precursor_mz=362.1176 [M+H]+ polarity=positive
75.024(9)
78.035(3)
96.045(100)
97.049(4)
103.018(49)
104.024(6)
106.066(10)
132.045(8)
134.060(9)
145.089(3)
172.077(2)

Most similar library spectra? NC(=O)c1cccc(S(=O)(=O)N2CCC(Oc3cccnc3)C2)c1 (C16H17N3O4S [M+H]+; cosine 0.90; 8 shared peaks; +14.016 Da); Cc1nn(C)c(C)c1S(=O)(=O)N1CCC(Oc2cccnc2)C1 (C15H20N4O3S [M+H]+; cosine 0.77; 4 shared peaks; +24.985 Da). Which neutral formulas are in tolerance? C17H19N3O4S (+1.9 ppm), C16H22Cl2FN3O (-5.7 ppm), C13H12F5N7 (+8.0 ppm); 95 CHNOPSFCl formulas within 10 ppm. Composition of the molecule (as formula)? C17H19N3O4S. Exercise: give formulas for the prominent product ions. 134.060 C8H8NO+; 106.066 C7H8N+; 103.018 C7H3O+; 96.045 C5H6NO+; 75.024 C6H3+. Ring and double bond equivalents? 10. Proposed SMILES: CNC(=O)c1ccc(S(=O)(=O)N2CCC(Oc3cccnc3)C2)cc1. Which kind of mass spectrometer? Bruker timsTOF Pro 2. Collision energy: 60 eV. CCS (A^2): 174.5.
